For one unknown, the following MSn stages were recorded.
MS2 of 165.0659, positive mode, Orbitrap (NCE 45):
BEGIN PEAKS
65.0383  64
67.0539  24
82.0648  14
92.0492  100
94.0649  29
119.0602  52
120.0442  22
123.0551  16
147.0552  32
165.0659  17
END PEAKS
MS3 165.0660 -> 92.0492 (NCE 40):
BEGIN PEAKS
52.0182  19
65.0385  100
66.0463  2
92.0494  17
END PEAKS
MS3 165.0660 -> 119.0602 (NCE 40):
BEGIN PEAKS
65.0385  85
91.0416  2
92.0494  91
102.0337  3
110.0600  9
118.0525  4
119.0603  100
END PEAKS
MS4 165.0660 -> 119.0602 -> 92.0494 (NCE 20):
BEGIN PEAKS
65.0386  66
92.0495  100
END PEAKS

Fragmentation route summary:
C8H9N2O2+ -(CH2O2)-> C7H7N2+ -(CHN)-> C6H6N+
1. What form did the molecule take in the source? [M+H]+
2. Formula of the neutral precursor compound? C8H8N2O2
3. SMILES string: O=C(O)c1cncnc1C1CC1
